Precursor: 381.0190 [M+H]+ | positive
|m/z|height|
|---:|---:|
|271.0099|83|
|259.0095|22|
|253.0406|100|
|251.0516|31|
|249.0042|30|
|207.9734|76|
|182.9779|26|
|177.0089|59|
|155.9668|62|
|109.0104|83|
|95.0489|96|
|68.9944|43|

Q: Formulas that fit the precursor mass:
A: C16H8ClF3N4S (+1.8 ppm), C9H12Cl2F2N4O6 (+4.0 ppm), C16H10F2N2O3S2 (+4.3 ppm); 103 CHNOPSFCl formulas within 5 ppm
Q: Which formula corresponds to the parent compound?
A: C16H8ClF3N4S
Q: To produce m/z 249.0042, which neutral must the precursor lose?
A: C6H6ClF
Q: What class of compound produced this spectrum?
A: Aryl thioethers
Q: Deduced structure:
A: c1(C(F)(F)F)nnc2c(Sc3ccccc3)nc3ccc(Cl)cc3n12
Q: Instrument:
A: Orbitrap ID-X
Q: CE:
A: NCE 60%
